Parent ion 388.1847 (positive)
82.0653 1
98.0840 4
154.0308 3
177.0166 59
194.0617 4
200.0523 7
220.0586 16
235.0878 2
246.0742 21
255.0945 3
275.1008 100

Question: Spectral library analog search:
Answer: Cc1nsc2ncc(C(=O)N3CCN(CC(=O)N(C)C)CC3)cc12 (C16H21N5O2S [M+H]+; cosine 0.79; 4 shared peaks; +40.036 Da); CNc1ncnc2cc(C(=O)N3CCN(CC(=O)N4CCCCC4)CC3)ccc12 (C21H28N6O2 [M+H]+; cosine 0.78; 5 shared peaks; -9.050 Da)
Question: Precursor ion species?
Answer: [M+H]+
Question: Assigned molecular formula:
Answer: C18H24F3N3O3
Question: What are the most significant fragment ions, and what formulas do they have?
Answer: 275.1008 C12H14F3N2O2+; 255.0945 C12H13F2N2O2+; 246.0742 C11H11F3NO2+; 220.0586 C9H9F3NO2+; 200.0523 C9H8F2NO2+; 194.0617 C10H9FNO2+; 177.0166 C7H4F3O2+; 98.0840 C5H10N2+
Question: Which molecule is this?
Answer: 2-{4-[5-methyl-2-(trifluoromethyl)furan-3-carbonyl]piperazin-1-yl}-1-(piperidin-1-yl)ethan-1-one
Question: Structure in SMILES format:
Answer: FC(F)(F)c1oc(C)cc1C(=O)N1CCN(CC(=O)N2CCCCC2)CC1
Question: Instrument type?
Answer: Bruker timsTOF Pro 2
Question: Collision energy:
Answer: 40 eV
Question: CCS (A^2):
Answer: 195.0
